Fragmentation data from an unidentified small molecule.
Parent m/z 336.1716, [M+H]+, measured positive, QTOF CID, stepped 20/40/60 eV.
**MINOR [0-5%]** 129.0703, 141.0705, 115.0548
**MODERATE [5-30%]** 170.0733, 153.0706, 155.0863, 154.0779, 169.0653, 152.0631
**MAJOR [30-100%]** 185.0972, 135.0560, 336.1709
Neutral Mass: 335.1634
Precursor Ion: C20H22N3O2+
Fragments: 185.0972 C13H13O+; 169.0653 C12H9O+; 155.0863 C12H11+; 154.0779 C12H10+; 153.0706 C12H9+; 152.0631 C12H8+; 135.0560 C7H7N2O+; 129.0703 C10H9+
Formula: C20H21N3O2
Rdbe: 12
Groups: amide; methoxy; benzene ring; pyrazole
Smiles: COc1ccc2ccccc2c1CCNC(=O)c1cc2n(n1)CCC2
Name: N-[2-(2-methoxynaphthalen-1-yl)ethyl]-4H,5H,6H-pyrrolo[1,2-b]pyrazole-2-carboxamide
